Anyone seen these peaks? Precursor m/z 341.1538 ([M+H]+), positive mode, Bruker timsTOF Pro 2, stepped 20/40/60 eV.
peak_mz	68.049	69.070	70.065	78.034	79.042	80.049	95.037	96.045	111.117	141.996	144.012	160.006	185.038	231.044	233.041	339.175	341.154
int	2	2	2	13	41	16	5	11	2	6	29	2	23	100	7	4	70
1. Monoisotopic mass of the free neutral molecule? 340.1457
2. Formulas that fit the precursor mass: C16H24N2O4S (+2.5 ppm), C16H24F4OS (-5.5 ppm), C16H25ClN4S (-6.8 ppm); 59 CHNOPSFCl formulas within 10 ppm
3. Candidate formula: C16H24N2O4S
4. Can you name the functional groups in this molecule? ester, sulfonamide, pyridine, long alkyl chain
5. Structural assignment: CN(CC(=O)OC1CCCCCCC1)S(=O)(=O)c1cccnc1
6. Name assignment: cyclooctyl 2-(N-methylpyridine-3-sulfonamido)acetate
